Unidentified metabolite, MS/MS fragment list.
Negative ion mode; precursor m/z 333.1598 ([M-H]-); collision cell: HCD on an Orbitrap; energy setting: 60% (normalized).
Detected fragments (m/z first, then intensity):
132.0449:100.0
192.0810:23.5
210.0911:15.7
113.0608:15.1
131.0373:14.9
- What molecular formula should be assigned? C21H22N2O2
- Compound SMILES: N#CCc1ccc(OCc2cccc(NC(=O)C3CCCC3)c2)cc1
